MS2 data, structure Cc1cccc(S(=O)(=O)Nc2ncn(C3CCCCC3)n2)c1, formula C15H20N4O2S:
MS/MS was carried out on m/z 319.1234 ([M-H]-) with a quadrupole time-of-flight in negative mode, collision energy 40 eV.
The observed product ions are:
# >30%
155.0168	172.0753
# 5-30%
91.0552	171.0669	235.0293	236.0376	237.0450	319.1254
# <5%
107.0503	195.0223
Collision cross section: 178.9
